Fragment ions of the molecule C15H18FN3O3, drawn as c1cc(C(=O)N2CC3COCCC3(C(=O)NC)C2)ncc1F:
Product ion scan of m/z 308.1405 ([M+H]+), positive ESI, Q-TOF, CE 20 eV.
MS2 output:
81.070 | 2%,
96.027 | 2%,
124.021 | 2%,
126.092 | 12%,
138.091 | 2%,
167.118 | 75%,
249.104 | 47%,
308.141 | 100%
CCS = 167.1
